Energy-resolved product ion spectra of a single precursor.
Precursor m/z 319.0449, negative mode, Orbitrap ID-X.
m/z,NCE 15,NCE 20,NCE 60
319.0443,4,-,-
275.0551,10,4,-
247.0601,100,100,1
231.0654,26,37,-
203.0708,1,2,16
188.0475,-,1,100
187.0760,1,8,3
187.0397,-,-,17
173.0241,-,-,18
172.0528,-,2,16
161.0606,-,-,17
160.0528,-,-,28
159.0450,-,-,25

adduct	[M-H]-
formula	C15H12O8
class	Benzene and substituted derivatives / Benzoic acids and derivatives
name	alternarian acid
smiles	COc1cc(O)c(C(=O)O)c(-c2c(C)cc(C(=O)O)oc2=O)c1
